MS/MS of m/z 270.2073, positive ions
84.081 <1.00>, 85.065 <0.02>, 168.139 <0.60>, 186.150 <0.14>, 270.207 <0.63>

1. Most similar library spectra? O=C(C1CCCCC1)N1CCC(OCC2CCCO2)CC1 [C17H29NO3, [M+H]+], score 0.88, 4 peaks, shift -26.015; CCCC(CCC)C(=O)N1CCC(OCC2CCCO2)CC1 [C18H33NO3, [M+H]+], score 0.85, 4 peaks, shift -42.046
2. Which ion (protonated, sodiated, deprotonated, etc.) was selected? [M+H]+
3. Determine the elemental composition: C15H27NO3
4. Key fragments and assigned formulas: 186.150 C10H20NO2+, 168.139 C10H18NO+, 84.081 C5H10N+
5. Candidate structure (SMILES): C1CC(OCC2CCCO2)CCN1C(=O)CC(C)C
6. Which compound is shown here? 3-methyl-1-{4-[(oxolan-2-yl)methoxy]piperidin-1-yl}butan-1-one
7. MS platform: Bruker timsTOF Pro 2
8. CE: 20/40/60 eV combined
9. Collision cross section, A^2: 161.8
